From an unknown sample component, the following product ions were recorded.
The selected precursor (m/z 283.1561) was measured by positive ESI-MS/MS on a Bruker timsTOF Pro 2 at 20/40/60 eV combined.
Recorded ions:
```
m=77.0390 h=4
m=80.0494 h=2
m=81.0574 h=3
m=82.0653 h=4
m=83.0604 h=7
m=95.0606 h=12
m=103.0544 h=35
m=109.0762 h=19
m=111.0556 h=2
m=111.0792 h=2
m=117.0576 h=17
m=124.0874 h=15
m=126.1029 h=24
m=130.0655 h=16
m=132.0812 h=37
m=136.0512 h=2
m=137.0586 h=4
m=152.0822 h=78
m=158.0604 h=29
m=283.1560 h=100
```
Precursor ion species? [M+H]+. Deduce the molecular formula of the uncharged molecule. C16H18N4O. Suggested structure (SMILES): Cc1ccc2[nH]c(C(=O)Nc3c(C)nn(C)c3C)cc2c1.
